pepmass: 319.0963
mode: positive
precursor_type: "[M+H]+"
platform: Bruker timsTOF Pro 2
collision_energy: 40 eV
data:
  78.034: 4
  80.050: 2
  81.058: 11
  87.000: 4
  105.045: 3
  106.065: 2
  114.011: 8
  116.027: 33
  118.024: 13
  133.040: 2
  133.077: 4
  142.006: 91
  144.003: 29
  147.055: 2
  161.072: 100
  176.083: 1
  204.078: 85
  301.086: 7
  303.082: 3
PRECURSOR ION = C15H16ClN4O2+
FRAGMENTS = 301.086 C15H14ClN4O+; 161.072 C9H9N2O+; 142.006 C6H5ClNO+; 133.077 C8H9N2+; 116.027 C5H7ClN+; 114.011 C5H5ClN+; 81.058 C5H7N+; 78.034 C5H4N+
FORMULA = C15H15ClN4O2
SMILES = Cn1cc(Cl)cc1C(=O)Nc1ccc(N2CCCC2=O)cn1
